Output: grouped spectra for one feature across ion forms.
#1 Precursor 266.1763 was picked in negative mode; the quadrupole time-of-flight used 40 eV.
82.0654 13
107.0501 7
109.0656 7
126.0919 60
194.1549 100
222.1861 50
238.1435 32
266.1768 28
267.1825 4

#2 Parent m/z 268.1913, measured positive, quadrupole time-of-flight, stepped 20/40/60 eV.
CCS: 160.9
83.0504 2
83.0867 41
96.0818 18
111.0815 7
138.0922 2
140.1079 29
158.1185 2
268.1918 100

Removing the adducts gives 267.1836 from 266.1763 as [M-H]-; 267.1840 from 268.1913 as [M+H]+.
1. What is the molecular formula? C15H25NO3
2. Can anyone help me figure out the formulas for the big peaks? from the [M-H]- precursor, 238.1435 C13H20NO3-; 222.1861 C14H24NO-; 194.1549 C12H20NO-; 126.0919 C7H12NO-; 82.0654 C5H8N-
3. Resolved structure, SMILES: CCC1(C(=O)N2CCCC(CCC(=O)O)C2)CCC1
